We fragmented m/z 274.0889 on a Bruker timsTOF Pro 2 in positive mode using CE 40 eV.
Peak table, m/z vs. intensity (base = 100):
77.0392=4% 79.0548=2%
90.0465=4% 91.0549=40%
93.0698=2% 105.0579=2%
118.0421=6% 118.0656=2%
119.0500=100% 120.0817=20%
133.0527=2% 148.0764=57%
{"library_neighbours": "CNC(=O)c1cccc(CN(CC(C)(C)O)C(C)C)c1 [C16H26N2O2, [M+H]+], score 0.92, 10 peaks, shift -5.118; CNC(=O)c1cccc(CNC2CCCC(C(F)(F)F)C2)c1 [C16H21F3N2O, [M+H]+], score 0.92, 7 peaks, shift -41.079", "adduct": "[M+H]+", "formula": "C15H15NO2S", "fragments": "148.0764 C9H10NO+, 120.0817 C8H10N+, 119.0500 C8H7O+, 118.0421 C8H6O+, 91.0549 C7H7+", "diagnostic_ions": "91.0549 = benzyl/tropylium, 77.0392 = phenyl", "smiles": "c1cc(CSc2ccccc2O)cc(C(=O)NC)c1"}
